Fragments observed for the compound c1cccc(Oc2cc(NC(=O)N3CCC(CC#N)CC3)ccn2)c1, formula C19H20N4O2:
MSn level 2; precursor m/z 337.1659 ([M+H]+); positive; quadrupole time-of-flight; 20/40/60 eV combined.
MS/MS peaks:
77.040(2) "C6H5+"
119.025(6) "C6H3N2O+"
125.108(2) "C7H13N2+"
137.035(6) "C6H5N2O2+"
185.072(3) "C11H9N2O+"
213.067(100) "C12H9N2O2+"
337.167(23) "C19H21N4O2+"
